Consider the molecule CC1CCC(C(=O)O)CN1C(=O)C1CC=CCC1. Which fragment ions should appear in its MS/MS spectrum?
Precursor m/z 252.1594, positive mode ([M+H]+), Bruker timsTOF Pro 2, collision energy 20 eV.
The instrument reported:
≤ 5 %: m/z 98.097 109.065
5–30 %: m/z 81.070 126.092 170.082
> 30 %: m/z 144.102 252.160
